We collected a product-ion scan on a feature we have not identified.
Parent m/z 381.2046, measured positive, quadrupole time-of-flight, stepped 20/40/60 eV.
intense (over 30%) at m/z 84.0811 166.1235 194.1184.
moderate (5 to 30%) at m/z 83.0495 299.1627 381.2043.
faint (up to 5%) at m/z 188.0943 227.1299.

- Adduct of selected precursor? [M+H]+
- Which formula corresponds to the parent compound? C20H24N6O2
- Translate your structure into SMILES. c12nc(C)cc(C)n1ncc2-c1noc(C2CCCCN2C(=O)C2CC2C)n1
